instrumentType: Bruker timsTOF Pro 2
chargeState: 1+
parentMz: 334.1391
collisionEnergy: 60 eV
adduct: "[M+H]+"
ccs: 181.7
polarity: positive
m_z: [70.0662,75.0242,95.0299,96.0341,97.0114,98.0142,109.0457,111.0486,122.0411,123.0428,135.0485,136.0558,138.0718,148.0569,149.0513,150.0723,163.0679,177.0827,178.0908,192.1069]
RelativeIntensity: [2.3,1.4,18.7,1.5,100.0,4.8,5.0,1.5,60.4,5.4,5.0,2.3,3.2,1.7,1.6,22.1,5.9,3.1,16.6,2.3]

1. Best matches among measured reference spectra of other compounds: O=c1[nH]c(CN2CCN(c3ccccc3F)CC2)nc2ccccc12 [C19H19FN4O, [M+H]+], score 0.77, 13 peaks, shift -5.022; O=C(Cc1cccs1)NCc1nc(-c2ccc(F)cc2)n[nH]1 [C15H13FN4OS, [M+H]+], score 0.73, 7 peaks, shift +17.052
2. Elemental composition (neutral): C17H20FN3OS
3. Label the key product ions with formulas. 178.0908 C10H11FN2+; 163.0679 C9H8FN2+; 150.0723 C9H9FN+; 122.0411 C7H5FN+; 95.0299 C6H4F+
4. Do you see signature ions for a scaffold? 109.0457 = fluorobenzyl
5. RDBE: 9
6. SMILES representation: s1cccc1CNC(=O)CN1CCN(c2ccc(F)cc2)CC1
